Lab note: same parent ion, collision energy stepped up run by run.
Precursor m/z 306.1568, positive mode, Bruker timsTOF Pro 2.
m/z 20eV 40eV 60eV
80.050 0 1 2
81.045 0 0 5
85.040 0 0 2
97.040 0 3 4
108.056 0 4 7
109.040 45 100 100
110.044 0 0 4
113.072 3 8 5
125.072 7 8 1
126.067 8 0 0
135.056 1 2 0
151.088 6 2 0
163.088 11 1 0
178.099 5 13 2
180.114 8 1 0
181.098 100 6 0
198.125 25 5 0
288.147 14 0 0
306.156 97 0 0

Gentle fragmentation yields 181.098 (C9H13N2O2+) as the main ion, while stronger fragmentation makes 109.040 (C5H5N2O+) the main ion.
{"adduct": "[M+H]+", "fragments": "288.147 C14H18N5O2+; 198.125 C9H16N3O2+; 181.098 C9H13N2O2+; 178.099 C9H12N3O+; 163.088 C9H11N2O+; 109.040 C5H5N2O+", "formula": "C14H19N5O3", "smiles": "CCn1cc(OC2COCC2NC(=O)c2n[nH]cc2C)cn1", "name": "N-[(3S,4S)-4-[(1-ethyl-1H-pyrazol-4-yl)oxy]oxolan-3-yl]-4-methyl-1H-pyrazole-3-carboxamide"}
